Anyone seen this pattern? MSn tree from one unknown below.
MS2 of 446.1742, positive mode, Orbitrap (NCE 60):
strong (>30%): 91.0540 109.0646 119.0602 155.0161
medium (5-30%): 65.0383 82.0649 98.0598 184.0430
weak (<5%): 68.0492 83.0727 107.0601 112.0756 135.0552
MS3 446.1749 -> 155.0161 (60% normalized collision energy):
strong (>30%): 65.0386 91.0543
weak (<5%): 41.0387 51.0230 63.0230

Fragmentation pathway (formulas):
C22H28N3O5S+ -(C15H21N3O3)-> C7H7O2S+
Adduct: [M+H]+
Formula: C22H27N3O5S
Smiles: CCOC(=O)Nc1ccc(NC(=O)C2CCN(S(=O)(=O)c3ccc(C)cc3)CC2)cc1
